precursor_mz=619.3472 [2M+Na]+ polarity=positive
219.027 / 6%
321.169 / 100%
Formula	C17H22N4O
Fragments	321.169 C17H22N4NaO+
Rdbe	9
Smiles	CC(C(=O)N1CCc2cc(C(C)(C)C)ccc21)n1cncn1
Instrument	Bruker timsTOF Pro 2
Collision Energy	stepped 20/40/60 eV
Ccs	244.1
